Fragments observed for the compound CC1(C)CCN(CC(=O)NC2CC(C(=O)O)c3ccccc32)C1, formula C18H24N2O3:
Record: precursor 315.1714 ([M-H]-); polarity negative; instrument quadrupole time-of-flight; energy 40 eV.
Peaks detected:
271.1812 112 = C17H23N2O-
155.1191 1000 = C8H15N2O-
115.0555 453 = C9H7-
Ion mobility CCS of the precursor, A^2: 176.7
